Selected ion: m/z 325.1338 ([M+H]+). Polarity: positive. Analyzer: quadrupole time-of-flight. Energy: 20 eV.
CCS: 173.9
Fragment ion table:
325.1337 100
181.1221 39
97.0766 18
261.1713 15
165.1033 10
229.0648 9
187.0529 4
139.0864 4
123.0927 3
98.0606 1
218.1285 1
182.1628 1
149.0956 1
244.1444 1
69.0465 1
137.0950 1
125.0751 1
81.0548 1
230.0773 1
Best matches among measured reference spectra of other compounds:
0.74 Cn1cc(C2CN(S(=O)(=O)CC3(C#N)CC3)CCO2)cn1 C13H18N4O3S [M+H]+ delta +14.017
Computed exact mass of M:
324.1256
Which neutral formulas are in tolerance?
C14H17F5N2O (+1.3 ppm), C12H25N2O4PS (-2.3 ppm), C14H20N4O3S (+2.8 ppm), C9H21ClN8OS (+5.5 ppm), C15H21N2O4P (+8.1 ppm); 49 CHNOPSFCl formulas within 10 ppm
What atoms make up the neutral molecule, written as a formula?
C14H20N4O3S
Which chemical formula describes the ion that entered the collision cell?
C14H21N4O3S+
Fragmentation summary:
229.0648 C9H13N2O3S+, 187.0529 C7H11N2O2S+, 165.1033 C9H13N2O+, 139.0864 C7H11N2O+, 123.0927 C7H11N2+, 97.0766 C5H9N2+
Number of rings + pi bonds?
7
Identify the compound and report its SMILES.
CCn1cc(C2CN(S(=O)(=O)CC3(C#N)CC3)CCO2)cn1
